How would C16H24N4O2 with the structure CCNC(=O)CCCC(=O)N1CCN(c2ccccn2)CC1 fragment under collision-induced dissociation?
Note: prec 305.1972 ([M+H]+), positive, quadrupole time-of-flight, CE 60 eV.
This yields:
mz <- c(72.045, 78.034, 94.066, 95.061, 105.046, 114.092, 119.061, 121.077, 131.062, 132.069, 147.093)
intensity <- c(9, 59, 8, 6, 8, 57, 17, 100, 14, 25, 100)
label <- c("C3H6NO+", "C5H4N+", "C6H8N+", "C5H7N2+", "C6H5N2+", "C6H12NO+", "C7H7N2+", "C7H9N2+", "C8H7N2+", "C8H8N2+", "C9H11N2+")
CCS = 169.2
